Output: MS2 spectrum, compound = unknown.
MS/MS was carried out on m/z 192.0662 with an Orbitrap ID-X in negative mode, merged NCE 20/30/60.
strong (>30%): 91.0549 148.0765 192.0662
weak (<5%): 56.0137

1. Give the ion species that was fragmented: [M-H]-
2. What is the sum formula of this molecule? C10H11NO3
3. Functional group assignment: carboxylic acid; amide; benzene ring
4. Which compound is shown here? 2-Methylhippuric acid
5. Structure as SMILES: Cc1ccccc1C(=O)NCC(=O)O
